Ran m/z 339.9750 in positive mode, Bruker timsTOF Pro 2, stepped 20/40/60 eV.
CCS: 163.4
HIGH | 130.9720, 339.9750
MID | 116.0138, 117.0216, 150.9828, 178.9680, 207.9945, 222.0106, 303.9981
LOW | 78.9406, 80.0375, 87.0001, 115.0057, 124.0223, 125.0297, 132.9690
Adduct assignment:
[M+H]+
Uncharged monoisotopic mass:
338.9670
Identify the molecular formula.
C10H11Cl2N3O2S2
Which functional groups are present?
sulfonamide, thiophene, pyrazole, aryl chloride
Identify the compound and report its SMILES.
CN(Cc1ccc(Cl)s1)S(=O)(=O)c1c(Cl)cnn1C
